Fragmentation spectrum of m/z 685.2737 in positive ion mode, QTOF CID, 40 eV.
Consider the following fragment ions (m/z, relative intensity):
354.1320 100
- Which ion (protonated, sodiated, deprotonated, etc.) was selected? [2M+Na]+
- Formula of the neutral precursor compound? C18H21NO5
- Which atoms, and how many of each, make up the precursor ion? C36H42N2NaO10+
- Which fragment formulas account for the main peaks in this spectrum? 354.1320 C18H21NNaO5+
